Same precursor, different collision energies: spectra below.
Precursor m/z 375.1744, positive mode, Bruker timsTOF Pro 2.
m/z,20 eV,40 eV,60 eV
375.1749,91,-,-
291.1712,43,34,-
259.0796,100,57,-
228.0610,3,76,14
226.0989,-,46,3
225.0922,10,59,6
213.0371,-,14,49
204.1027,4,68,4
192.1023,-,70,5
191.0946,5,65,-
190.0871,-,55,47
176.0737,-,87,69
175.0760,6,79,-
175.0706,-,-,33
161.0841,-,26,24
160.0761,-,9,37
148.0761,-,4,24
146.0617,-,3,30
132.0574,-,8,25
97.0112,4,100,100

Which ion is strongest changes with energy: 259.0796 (C15H15O2S+) at the low end, 97.0112 (C5H5S+) at the high end.
Q: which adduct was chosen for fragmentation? [M+H]+. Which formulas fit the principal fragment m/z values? 291.1712 C16H23N2O3+; 259.0796 C15H15O2S+; 228.0610 C14H12OS+; 213.0371 C13H9OS+; 204.1027 C12H14NO2+; 192.1023 C11H14NO2+; 191.0946 C11H13NO2+; 190.0871 C11H12NO2+. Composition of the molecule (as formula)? C20H26N2O3S. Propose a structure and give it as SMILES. s1cccc1C1c2cc(OC)c(OC)cc2CCN1CC(=O)NCCC.
